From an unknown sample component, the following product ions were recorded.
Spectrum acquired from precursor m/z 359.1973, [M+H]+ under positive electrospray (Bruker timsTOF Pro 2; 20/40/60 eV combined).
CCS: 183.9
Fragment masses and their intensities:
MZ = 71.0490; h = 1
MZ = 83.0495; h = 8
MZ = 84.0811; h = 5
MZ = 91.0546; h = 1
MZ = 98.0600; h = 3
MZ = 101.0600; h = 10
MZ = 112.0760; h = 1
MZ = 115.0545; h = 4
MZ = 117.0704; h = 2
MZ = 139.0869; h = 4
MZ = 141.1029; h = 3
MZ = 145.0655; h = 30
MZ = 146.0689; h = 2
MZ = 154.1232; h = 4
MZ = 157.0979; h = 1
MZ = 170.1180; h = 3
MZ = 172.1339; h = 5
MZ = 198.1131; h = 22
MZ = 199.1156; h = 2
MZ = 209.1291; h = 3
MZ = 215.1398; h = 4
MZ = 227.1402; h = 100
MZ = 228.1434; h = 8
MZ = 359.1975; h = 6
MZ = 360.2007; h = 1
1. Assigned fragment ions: 227.1402 C11H19N2O3+; 198.1131 C10H16NO3+; 145.0655 C10H9O+; 101.0600 C5H9O2+; 83.0495 C5H7O+
2. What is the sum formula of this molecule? C20H26N2O4
3. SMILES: Cc1oc2ccccc2c1CNC(=O)N1CC(C)(C)OC2(CCOC2)C1
4. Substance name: 7,7-dimethyl-N-[(2-methyl-1-benzofuran-3-yl)methyl]-2,6-dioxa-9-azaspiro[4.5]decane-9-carboxamide
